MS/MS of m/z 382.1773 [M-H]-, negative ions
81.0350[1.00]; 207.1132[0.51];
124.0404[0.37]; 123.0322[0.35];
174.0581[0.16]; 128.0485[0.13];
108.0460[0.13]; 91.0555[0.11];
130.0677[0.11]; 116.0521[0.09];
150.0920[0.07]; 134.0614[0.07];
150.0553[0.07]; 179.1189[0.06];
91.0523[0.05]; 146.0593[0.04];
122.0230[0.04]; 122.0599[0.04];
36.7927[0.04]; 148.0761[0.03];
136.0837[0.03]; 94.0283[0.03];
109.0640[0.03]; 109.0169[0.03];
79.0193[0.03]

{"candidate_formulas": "C21H25N3O4 (+0.2 ppm), C17H32F2NO2PS (-3.6 ppm), C18H35Cl2NOS (+7.7 ppm); 69 CHNOPSFCl formulas within 10 ppm", "formula": "C21H25N3O4", "fragments": "207.1132 C11H15N2O2-; 124.0404 C6H6NO2-; 123.0322 C6H5NO2-; 108.0460 C6H6NO-; 81.0350 C5H5O-", "smiles": "Cc1ccccc1C(=O)NCC(=O)N1CCC(NC(=O)c2ccoc2C)CC1", "name": "2-methyl-N-(1-{2-[(2-methylphenyl)formamido]acetyl}piperidin-4-yl)furan-3-carboxamide", "instrument": "Bruker timsTOF Pro 2", "collision_energy": "60 eV", "ccs": "187.8"}
